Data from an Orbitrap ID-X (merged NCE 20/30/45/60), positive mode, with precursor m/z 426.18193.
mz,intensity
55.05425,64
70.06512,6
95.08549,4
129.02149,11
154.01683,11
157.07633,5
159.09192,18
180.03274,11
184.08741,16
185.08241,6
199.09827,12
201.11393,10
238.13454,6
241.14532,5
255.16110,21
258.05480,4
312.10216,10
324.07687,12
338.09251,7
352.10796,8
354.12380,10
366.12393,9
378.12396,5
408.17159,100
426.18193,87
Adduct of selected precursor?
[M+H]+
Which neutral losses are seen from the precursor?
H2O (water) to 408.17159
Determine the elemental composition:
C21H24ClN7O
Structure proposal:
CC(C)(O)CNc1ncc(-c2ccnc(Nc3ccnc(Cl)c3)n2)c(CC2CC2)n1
Which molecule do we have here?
Vps34-IN-1
